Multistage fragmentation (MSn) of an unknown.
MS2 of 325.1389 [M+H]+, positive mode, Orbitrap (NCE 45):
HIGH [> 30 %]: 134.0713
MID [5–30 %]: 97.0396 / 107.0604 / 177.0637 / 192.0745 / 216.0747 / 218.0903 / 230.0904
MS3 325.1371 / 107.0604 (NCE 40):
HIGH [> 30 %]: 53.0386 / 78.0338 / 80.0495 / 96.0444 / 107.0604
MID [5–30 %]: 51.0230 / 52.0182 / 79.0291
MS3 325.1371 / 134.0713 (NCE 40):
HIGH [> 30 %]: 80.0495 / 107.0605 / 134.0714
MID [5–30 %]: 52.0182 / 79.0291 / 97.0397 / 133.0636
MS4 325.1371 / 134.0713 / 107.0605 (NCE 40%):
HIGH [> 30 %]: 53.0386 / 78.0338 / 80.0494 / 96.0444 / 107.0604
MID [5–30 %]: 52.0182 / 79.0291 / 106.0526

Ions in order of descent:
C14H16F3N6+, minus C8H9F3N4 gives C6H7N2+
C14H16F3N6+, minus C7H8F3N3 gives C7H8N3+, minus CHN gives C6H7N2+
1. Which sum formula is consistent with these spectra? C14H15F3N6
2. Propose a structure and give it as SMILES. Cc1nc(N(C)C2CN(c3cnccn3)C2)cc(C(F)(F)F)n1
